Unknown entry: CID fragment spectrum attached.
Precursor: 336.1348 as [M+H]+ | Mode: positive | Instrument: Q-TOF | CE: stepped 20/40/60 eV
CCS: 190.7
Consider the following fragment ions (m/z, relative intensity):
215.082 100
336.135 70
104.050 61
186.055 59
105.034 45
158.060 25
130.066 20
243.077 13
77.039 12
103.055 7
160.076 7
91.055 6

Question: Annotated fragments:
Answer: 215.082 C12H11N2O2+, 186.055 C11H8NO2+, 104.050 C7H6N+
Question: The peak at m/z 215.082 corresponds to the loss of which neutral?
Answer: C7H7NO
Question: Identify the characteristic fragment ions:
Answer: 77.039 = phenyl
Question: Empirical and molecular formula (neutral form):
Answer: C19H17N3O3
Question: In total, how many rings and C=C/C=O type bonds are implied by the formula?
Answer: 13
Question: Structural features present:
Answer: amide, benzene ring
Question: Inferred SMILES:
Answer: Cc1nc(-c2ccccc2)oc1C(=O)NCC(=O)Nc1ccccc1
Question: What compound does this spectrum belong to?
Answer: 2-[(4-methyl-2-phenyl-1,3-oxazol-5-yl)formamido]-N-phenylacetamide
